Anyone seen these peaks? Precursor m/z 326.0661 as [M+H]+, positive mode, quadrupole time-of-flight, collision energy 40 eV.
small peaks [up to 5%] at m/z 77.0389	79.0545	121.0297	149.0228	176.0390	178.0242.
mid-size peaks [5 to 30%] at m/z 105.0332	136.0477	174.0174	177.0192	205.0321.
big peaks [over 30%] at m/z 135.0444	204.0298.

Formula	C17H11NO6
Smiles	O=C(O)c1ccc2c(c1)C(=O)N(Cc1ccc3c(c1)OCO3)C2=O
